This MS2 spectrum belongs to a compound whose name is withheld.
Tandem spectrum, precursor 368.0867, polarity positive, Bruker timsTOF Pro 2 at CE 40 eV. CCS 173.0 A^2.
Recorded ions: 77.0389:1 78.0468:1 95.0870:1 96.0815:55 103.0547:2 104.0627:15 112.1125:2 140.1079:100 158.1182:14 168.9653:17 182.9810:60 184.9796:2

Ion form [M+H]+; neutral M computed as 368.0867 - 1.0073 = 367.0794.
Allowing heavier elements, C17H22BrNO3 fits at +3.0 ppm (RDBE 7).
With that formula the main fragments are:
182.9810 C8H8Br+, loss of C9H15NO3
168.9653 C7H6Br+, loss of C10H17NO3
158.1182 C8H16NO2+, loss of C9H7BrO
140.1079 C8H14NO+, loss of C9H9BrO2
104.0627 C8H8+, loss of C9H15BrNO3
96.0815 C6H10N+, loss of C11H13BrO3
Parts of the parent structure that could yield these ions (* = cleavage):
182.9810 *CCc1ccccc1Br
168.9653 *Cc1ccccc1Br
158.1182 *N1CCCC(CCC(=O)O)C1
104.0627 *CCc1ccccc1*
Which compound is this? 3-{1-[3-(2-bromophenyl)propanoyl]piperidin-3-yl}propanoic acid, C17H22BrNO3, SMILES O=C(O)CCC1CCCN(C(=O)CCc2ccccc2Br)C1.
